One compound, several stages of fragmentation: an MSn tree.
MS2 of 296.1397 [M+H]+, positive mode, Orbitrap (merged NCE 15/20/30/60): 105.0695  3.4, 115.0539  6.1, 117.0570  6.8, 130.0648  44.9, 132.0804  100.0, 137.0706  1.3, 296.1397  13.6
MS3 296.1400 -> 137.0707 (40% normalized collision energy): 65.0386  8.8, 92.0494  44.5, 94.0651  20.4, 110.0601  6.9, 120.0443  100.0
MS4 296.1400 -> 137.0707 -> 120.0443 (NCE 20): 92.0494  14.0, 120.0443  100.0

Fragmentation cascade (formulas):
C17H18N3O2+ -(C10H9NO)-> C7H9N2O+ -(H3N)-> C7H6NO+
{"formula": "C17H17N3O2", "smiles": "NC(=O)c1ccc(NC(=O)C2Cc3ccccc3CN2)cc1"}
